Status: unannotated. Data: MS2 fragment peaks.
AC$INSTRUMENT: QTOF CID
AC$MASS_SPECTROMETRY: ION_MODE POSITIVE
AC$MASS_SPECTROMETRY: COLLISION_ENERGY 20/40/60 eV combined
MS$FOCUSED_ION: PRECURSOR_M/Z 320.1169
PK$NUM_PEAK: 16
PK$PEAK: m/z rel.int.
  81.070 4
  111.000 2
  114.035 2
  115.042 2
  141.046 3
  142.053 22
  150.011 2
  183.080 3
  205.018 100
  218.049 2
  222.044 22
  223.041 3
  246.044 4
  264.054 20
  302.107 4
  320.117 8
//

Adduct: [M+H]+
Formula: C16H18ClN3O2
Smiles: CC1(C)CC(NC(=O)c2ccn(-c3ccc(Cl)cc3)n2)CO1
